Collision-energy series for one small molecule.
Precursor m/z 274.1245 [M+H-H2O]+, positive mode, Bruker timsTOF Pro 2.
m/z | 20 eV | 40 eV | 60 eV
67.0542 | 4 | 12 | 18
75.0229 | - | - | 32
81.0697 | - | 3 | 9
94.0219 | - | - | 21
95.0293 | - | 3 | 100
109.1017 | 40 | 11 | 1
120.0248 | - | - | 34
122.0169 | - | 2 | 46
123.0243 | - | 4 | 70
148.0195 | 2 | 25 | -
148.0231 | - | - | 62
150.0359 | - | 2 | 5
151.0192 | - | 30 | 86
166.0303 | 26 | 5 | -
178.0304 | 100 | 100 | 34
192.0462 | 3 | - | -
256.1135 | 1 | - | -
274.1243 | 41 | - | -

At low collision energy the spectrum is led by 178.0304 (C9H5FNO2+); at high energy, 95.0293 (C6H4F+) takes over.
FORMULA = C16H18FNO3
SMILES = O=C1c2ccc(F)cc2C(=O)N1CC(O)CC1CCCC1
